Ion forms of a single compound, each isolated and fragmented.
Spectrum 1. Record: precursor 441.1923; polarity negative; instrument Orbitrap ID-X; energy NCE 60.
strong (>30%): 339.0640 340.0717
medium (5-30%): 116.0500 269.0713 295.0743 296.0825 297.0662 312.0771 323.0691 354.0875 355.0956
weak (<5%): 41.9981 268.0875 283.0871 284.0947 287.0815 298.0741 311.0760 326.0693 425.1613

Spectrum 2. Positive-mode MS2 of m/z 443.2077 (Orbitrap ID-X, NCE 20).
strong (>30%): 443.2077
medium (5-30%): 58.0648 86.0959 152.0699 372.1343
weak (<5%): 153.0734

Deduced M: 442.1996 from 441.1923 as [M-H]-; 442.2004 from 443.2077 as [M+H]+.
FORMULA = C26H26N4O3
FRAGMENTS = from the [M-H]- precursor, 354.0875 C21H12N3O3-; 340.0717 C20H10N3O3-; 339.0640 C20H9N3O3-; 312.0771 C19H10N3O2-; 296.0825 C19H10N3O-
SMILES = c1(OC)ccc2c(c1)c(C1=C(c3c[nH]c4ccccc34)C(=O)NC1=O)cn2CCCN(C)C
